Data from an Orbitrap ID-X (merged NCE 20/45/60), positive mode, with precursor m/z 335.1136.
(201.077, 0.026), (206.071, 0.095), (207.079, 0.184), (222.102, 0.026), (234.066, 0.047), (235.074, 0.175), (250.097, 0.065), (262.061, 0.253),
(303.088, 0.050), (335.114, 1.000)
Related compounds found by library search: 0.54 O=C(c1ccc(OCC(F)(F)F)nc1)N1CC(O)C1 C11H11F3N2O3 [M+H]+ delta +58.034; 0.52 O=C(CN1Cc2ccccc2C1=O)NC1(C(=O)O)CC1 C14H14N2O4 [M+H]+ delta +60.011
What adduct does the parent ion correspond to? [M+H]+
Molecular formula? C18H14N4O3
Top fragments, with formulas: 303.088 C17H11N4O2+
Write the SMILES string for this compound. COC(=O)c1ccc(Oc2nc3ccccc3n3c(C)nnc23)cc1
